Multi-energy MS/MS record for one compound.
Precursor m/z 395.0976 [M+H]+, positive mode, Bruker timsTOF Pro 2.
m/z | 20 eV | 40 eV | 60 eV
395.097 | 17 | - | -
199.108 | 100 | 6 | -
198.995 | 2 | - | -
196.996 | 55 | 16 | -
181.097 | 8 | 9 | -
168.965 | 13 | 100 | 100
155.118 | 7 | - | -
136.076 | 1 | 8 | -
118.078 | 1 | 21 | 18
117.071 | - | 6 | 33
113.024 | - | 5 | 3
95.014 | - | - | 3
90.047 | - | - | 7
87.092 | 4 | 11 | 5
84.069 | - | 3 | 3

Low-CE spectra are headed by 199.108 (C9H15N2O3+); high-CE spectra are headed by 168.965 (C7H6Br+).
Question: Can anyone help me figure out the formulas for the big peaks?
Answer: 199.108 C9H15N2O3+; 196.996 C9H10Br+; 168.965 C7H6Br+; 118.078 C9H10+; 117.071 C9H9+; 87.092 C4H11N2+
Question: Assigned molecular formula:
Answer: C18H23BrN2O3
Question: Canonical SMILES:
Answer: CCC(c1ccc(Br)cc1)N1CCN(C(=O)C2(C(=O)O)CC2)CC1
